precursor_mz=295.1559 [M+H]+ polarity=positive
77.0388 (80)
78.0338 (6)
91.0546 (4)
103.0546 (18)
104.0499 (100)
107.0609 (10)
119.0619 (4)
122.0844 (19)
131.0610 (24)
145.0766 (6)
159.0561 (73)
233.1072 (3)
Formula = C17H18N4O
Smiles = Cc1ccc2[nH]nc(C(=O)Nc3ccccc3N(C)C)c2c1
Instrument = Bruker timsTOF Pro 2
Collision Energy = 60 eV
Ccs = 171.6
